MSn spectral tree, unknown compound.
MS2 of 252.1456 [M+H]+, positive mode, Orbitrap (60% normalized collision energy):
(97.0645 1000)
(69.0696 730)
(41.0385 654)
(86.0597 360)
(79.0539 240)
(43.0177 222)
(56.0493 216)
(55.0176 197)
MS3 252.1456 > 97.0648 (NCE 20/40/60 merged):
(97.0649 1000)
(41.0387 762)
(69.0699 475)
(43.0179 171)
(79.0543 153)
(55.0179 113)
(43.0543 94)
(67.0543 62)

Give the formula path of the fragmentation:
C11H18N5O2+ -(C5H9N5O)-> C6H9O+
Determine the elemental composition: C11H17N5O2
Any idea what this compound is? 4-[(1S)-2,2-dimethylcyclopropanecarbonyl]-2-(1H-1,2,3,4-tetrazol-5-yl)morpholine
Structure, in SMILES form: CC1(C)CC1C(=O)N1CCOC(c2nn[nH]n2)C1
